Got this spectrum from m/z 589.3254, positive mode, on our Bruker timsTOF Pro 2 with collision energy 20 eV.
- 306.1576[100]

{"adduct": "[2M+Na]+", "formula": "C17H21N3O", "fragments": "306.1576 C17H21N3NaO+"}
